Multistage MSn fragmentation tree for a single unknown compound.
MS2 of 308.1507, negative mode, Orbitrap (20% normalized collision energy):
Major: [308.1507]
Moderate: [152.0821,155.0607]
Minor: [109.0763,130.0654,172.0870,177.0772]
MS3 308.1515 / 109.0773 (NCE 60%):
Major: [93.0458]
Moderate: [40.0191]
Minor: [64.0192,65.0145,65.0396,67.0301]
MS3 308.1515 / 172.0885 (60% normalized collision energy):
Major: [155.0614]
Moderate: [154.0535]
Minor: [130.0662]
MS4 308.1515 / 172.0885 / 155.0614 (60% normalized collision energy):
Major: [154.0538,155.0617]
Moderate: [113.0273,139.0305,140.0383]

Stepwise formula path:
C17H18N5O-, minus C11H9N3O gives C6H9N2-
C17H18N5O-, minus C7H8N2O gives C10H10N3-, minus H3N gives C10H7N2-
ADDUCT: [M-H]-
FORMULA: C17H19N5O
SMILES: Cc1[nH]c2ccccc2c1C=NNC(=O)c1cc(C(C)C)[nH]n1
